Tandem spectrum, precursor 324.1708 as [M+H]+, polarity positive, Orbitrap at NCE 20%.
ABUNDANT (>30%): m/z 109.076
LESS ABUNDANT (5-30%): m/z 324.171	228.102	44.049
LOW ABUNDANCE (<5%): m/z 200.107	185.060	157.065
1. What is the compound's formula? C19H21N3O2
2. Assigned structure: Cn1cc(CN(C)C(=O)COc2ccc3ccccc3c2)c(C)n1
